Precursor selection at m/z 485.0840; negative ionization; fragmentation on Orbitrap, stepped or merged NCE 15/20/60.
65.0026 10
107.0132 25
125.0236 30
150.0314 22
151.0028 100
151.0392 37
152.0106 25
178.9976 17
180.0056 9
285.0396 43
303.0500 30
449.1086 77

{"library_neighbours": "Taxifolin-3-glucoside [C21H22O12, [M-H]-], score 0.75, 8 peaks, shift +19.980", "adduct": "[M+Cl]-", "neutral_mass": "450.1162", "candidate_formulas": "C16H23ClN4O9 (-1.7 ppm), C20H23ClF4N2OS (-2.2 ppm), C13H22F4N6O3S2 (+3.3 ppm), C21H22O11 (-3.6 ppm), C12H24FN4O11P (-3.8 ppm); 166 CHNOPSFCl formulas within 5 ppm", "formula": "C21H22O11", "fragments": "303.0500 C15H11O7-; 285.0396 C15H9O6-; 152.0106 C7H4O4-; 151.0392 C8H7O3-; 151.0028 C7H3O4-; 150.0314 C8H6O3-; 125.0236 C6H5O3-; 107.0132 C6H3O2-", "class": "Phenylpropanoids and polyketides > Flavonoids > Flavonoid glycosides", "np_class": "Shikimates and Phenylpropanoids / Flavonoids", "smiles": "CC1OC(OC2C(=O)c3c(O)cc(O)cc3OC2c2ccc(O)c(O)c2)C(O)C(O)C1O", "reported_from": "Smilax glabra, Vitis vinifera and 20 more"}
